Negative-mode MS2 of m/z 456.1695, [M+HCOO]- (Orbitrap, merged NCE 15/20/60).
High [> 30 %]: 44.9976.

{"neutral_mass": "411.1714", "formula": "C23H26ClN3O2", "smiles": "n1c(C2CC(=O)N(C(C)(C)C)C2)n(CCOc2ccccc2Cl)c2ccccc12"}
